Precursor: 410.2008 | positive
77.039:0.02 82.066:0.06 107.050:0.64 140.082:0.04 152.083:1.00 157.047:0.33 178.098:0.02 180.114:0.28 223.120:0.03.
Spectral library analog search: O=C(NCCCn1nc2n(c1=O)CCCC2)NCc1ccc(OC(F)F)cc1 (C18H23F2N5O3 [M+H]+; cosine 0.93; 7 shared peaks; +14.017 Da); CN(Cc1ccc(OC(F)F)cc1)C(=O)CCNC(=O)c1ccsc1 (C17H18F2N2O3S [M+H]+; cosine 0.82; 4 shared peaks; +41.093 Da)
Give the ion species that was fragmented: [M+H]+
What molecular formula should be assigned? C19H25F2N5O3
Report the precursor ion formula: C19H26F2N5O3+
Which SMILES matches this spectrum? CN(Cc1ccc(OC(F)F)cc1)C(=O)NCCCn1nc2n(c1=O)CCCC2
MS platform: Bruker timsTOF Pro 2
Which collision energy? 60 eV
Collision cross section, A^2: 196.9
